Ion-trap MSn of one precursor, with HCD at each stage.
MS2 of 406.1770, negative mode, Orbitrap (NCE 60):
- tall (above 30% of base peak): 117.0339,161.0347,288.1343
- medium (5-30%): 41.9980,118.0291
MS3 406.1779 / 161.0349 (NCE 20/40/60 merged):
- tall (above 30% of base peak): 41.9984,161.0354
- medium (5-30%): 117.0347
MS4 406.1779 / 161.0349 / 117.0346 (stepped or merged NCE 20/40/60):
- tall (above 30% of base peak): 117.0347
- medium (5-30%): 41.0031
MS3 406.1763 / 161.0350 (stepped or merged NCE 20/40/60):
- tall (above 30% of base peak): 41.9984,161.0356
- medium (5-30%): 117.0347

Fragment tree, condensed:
C23H24N3O4-, minus C15H19NO2 gives C8H5N2O2-, minus N2O gives C8H5O-
1. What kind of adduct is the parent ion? [M-H]-
2. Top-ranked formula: C23H25N3O4
3. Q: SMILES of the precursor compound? c1ccc2cc(C(=O)Nc3ccccc3C(=O)NCCCN3CCOCC3)oc2c1
